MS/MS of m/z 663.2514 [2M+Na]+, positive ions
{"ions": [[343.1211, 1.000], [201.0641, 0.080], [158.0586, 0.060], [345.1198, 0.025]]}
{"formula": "C15H20N4O2S", "instrument": "Bruker timsTOF Pro 2", "collision_energy": "40 eV", "ccs": "244.3"}
